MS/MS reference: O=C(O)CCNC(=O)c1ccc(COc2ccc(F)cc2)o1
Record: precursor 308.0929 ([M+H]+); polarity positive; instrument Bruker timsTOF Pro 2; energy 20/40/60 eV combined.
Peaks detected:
109.045=35 "C7H6F+", 115.054=189, 125.040=70 "C7H6FO+", 133.045=39, 135.061=85, 145.045=79 "C10H6F+",
149.040=85, 163.056=43 "C10H8FO+", 219.046=999 "C12H8FO3+", 248.072=142 "C13H11FNO3+", 290.083=171 "C15H13FNO4+", 308.092=36 "C15H15FNO5+"
CCS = 171.7
